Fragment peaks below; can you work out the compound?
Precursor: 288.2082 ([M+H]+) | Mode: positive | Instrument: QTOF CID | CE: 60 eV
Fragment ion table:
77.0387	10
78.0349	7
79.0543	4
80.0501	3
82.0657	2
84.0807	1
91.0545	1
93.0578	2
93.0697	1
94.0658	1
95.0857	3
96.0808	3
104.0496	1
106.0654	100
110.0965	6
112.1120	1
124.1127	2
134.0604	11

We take [M+H]+, so the intact neutral weighs 288.2082 - 1.0073 = 287.2009 Da.
Got 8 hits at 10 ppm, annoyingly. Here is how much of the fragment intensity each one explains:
C14H26FN3O2 +0.1 ppm, 23%
C15H30NO2P -1.7 ppm, 19%
C17H25N3O +4.0 ppm, 100%
C14H29N3OS -7.7 ppm, 19%
C10H22FN9 +9.4 ppm, 92%
Preferred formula C17H25N3O -- +4.0 ppm, RDBE 7, strongest fragment support.
Reading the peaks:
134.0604 C8H8NO+, loss of C9H18N2
110.0965 C7H12N+, loss of C10H14N2O
106.0654 C7H8N+, loss of C10H18N2O
96.0808 C6H10N+, loss of C11H16N2O
95.0857 C7H11+, loss of C10H15N3O
80.0501 C5H6N+, loss of C12H20N2O
79.0543 C6H7+, loss of C11H19N3O
78.0349 C5H4N+, loss of C12H22N2O
77.0387 C6H5+, loss of C11H21N3O
Matched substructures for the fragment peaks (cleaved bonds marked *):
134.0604 *C(=O)CCc1ccncc1
110.0965 *CC1CN(C)CCC1*
106.0654 *CCc1ccncc1
96.0808 *C1CCN(C)CC1*
The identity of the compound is CN1CCC2C(CCCN2C(=O)CCc2ccncc2)C1, formula C17H25N3O.
